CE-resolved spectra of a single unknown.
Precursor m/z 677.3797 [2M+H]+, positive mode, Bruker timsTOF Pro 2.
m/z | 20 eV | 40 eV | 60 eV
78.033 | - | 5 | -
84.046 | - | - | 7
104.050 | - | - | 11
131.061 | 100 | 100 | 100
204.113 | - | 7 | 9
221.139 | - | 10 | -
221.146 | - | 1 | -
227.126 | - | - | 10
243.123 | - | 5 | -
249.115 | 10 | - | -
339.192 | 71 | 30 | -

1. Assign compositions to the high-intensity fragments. 339.192 C18H23N6O+, 249.115 C15H13N4+, 131.061 C8H7N2+, 104.050 C7H6N+
2. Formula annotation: C18H22N6O
3. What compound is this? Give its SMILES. CCn1nccc1C1NC(=O)CCC1NCc1cnn2ccccc12
